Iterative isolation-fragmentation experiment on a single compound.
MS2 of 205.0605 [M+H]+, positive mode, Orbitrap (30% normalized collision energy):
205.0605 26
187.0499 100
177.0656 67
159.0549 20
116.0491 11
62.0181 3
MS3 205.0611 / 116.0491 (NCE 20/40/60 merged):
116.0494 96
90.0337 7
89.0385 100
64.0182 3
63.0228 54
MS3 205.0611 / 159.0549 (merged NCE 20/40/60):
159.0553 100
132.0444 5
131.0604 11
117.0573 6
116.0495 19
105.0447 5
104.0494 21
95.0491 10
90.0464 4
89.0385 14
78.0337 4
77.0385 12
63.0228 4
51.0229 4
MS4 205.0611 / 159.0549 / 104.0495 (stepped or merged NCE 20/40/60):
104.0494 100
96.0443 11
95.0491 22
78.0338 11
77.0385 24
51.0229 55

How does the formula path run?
C10H9N2O3+, minus CH2O2 gives C9H7N2O+, minus C2HNO gives C7H6N+
1. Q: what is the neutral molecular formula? C10H8N2O3
2. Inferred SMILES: O=C(O)c1cccc(-n2cc[nH]c2=O)c1
